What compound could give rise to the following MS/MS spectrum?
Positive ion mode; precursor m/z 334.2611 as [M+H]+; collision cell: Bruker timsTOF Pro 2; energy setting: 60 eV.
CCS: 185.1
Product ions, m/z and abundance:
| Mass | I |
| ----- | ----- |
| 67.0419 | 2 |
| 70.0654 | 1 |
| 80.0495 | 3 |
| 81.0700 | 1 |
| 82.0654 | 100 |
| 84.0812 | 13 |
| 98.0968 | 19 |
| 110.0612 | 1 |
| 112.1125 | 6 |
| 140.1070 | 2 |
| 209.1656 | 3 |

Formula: C18H31N5O
Smiles: CC(C)Cn1cnnc1C1CCCN1CC(=O)N1CCCCC1C
